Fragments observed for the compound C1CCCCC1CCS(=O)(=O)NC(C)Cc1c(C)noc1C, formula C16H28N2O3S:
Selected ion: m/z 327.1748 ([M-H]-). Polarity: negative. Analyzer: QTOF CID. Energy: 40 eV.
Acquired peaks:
+++, >30%:
216.1070
++, 5-30%:
110.0611 105.9975 190.0911 69.0361 153.1044 104.9893 175.0792
CCS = 182.3
